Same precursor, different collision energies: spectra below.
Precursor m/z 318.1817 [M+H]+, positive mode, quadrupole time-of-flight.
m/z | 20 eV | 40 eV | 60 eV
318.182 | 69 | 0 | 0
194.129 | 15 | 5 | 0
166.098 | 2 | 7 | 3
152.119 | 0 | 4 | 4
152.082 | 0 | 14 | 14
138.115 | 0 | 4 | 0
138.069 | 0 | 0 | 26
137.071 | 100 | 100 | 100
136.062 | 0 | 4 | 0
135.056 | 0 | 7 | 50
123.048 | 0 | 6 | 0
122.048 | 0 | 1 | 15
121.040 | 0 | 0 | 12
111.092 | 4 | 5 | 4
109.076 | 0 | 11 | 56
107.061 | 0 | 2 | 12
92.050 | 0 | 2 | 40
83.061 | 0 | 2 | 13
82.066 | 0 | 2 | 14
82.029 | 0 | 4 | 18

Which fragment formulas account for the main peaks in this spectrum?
194.129 C10H16N3O+; 152.082 C7H10N3O+; 138.069 C8H10O2+; 137.071 C7H9N2O+; 135.056 C7H7N2O+; 122.048 C6H6N2O+; 121.040 C6H5N2O+; 109.076 C6H9N2+
Molecular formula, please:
C17H23N3O3
Q: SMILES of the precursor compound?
CCc1c(C(=O)NCC(C)Oc2ccc(OC)cc2)cnn1C
